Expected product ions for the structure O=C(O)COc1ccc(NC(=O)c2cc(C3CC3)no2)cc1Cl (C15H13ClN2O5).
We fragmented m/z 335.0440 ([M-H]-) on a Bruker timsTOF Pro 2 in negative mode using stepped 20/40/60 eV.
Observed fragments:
132.009 6
167.986 100
182.001 4
276.031 57
277.039 45
335.043 7
Collision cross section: 181.8
